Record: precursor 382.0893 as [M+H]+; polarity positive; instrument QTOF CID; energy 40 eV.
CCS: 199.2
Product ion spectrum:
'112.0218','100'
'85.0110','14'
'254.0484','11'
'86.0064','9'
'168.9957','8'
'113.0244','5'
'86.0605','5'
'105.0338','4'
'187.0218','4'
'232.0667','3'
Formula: C16H19N3O4S2
Smiles: CC(NC(=O)c1cccc(S(=O)(=O)N2CCOCC2)c1)c1cncs1
Name: 3-(morpholine-4-sulfonyl)-N-[(1S)-1-(1,3-thiazol-5-yl)ethyl]benzamide
